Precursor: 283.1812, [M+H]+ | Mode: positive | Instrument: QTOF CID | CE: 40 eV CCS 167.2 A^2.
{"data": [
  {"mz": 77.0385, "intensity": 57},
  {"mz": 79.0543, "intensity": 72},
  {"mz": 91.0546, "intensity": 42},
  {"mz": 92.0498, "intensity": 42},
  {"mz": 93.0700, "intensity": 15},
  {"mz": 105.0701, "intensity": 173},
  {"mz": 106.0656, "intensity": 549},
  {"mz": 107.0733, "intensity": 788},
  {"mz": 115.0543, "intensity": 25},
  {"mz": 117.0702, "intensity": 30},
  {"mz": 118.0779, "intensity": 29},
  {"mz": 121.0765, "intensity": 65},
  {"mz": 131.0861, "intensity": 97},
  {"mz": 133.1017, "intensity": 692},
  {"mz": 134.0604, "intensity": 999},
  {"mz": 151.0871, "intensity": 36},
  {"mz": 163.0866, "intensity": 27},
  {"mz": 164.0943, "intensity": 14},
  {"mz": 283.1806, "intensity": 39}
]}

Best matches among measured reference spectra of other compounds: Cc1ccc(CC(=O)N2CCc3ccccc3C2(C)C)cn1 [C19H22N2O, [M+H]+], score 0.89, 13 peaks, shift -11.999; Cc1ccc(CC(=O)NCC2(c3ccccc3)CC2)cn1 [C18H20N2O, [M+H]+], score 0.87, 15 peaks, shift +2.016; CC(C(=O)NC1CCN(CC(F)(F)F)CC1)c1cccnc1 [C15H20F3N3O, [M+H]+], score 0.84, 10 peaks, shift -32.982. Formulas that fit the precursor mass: C18H22N2O (+2.5 ppm), C17H27ClO (-4.0 ppm), C11H19FN8 (+8.0 ppm); 14 CHNOPSFCl formulas within 10 ppm. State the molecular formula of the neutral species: C18H22N2O. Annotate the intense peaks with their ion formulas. 134.0604 C8H8NO+, 133.1017 C10H13+, 131.0861 C10H11+, 121.0765 C7H9N2+, 107.0733 C7H9N+, 106.0656 C7H8N+, 105.0701 C8H9+, 77.0385 C6H5+. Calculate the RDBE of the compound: 9. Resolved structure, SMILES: Cc1cc(C)cc(CCNC(=O)Cc2ccc(C)nc2)c1.
